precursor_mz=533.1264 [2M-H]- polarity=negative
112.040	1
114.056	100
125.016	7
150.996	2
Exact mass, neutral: 267.0662. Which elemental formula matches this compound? C13H14ClNO3. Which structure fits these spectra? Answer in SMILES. O=C(O)C1CCN(C(=O)Cc2ccccc2Cl)C1. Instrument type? Bruker timsTOF Pro 2. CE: 60 eV. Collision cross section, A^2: 219.5.
